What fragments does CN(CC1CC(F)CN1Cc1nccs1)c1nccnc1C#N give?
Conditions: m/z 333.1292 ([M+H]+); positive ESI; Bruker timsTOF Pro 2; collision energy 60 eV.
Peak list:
(80.051, 6) (C5H6N+),(82.066, 6) (C5H8N+),(86.007, 6) (C3H4NS+),(93.046, 5) (C5H5N2+),(94.066, 31) (C6H8N+),(96.081, 7) (C6H10N+),(98.007, 100) (C4H4NS+),(102.073, 10) (C5H9FN+),(106.041, 10) (C5H4N3+),(112.023, 16) (C5H6NS+),(114.072, 23) (C6H9FN+),(116.088, 6) (C6H11FN+),(120.056, 8) (C6H6N3+),(132.044, 7) (C6H4N4+),(147.067, 41) (C7H7N4+),(159.069, 7),(161.083, 16) (C8H9N4+),(183.067, 11) (C10H7N4+),(184.075, 5) (C10H8N4+),(199.098, 9) (C11H11N4+)
CCS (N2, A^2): 170.3
